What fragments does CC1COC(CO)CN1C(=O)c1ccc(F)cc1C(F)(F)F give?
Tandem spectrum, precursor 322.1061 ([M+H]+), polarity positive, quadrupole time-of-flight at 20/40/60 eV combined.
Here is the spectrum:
strong (>30%): 163.017 [C7H3F4+] 191.012 [C8H3F4O+] 322.106 [C14H16F4NO3+]
medium (5-30%): 148.022
weak (<5%): 114.092 [C6H12NO+] 143.011 [C7H2F3+] 302.100 [C14H15F3NO3+] 304.097 [C14H14F4NO2+]
Ion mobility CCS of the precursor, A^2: 159.9
